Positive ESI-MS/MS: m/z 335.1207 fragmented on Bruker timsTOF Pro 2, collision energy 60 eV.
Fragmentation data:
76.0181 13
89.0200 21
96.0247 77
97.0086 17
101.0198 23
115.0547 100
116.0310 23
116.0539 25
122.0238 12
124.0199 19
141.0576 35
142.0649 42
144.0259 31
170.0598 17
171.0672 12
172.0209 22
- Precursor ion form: [M+H]+
- Top-ranked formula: C17H16F2N2O3
- What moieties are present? amide; benzene ring; pyridine; pyrrolidine
- Compound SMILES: O=C(c1ccnc(OC(F)F)c1)N1CCC(Oc2ccccc2)C1
